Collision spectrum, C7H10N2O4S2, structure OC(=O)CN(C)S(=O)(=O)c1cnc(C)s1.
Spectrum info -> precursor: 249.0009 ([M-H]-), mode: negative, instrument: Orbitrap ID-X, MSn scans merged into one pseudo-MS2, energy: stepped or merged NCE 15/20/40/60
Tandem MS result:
# strong, 30-100%
56.9803, 98.0070 [C4H4NS-], 161.9687 [C4H4NO2S2-]
# medium, 5-30%
249.0010 [C7H9N2O4S2-]
